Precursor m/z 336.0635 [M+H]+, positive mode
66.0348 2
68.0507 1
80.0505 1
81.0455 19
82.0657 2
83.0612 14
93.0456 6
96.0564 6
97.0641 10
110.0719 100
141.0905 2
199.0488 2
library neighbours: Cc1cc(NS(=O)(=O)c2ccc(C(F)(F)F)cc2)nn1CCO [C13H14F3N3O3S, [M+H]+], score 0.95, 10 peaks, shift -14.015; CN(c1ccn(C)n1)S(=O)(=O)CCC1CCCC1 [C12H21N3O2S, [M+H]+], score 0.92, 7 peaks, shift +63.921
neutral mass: 335.0551
formula: C12H12F3N3O3S
fragments: 83.0612 C4H7N2+
smiles: Cc1cc(NS(=O)(=O)c2cc(F)c(F)c(F)c2)nn1CCO
instrument: Bruker timsTOF Pro 2
collision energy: 60 eV
ccs: 170.4
